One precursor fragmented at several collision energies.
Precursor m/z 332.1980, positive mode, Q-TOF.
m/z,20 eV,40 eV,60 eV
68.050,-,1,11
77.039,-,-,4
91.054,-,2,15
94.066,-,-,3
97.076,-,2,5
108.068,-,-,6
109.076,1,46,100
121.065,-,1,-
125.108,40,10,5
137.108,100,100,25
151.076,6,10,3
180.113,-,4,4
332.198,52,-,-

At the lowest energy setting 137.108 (C8H13N2+) is the base peak; at the highest, 109.076 (C6H9N2+) is.
Which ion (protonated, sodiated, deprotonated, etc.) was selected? [M+H]+
What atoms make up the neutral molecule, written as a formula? C18H25N3O3
Structure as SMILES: n1(CC)nc(C)c(CNC(=O)Cc2c(OC)cccc2OC)c1C
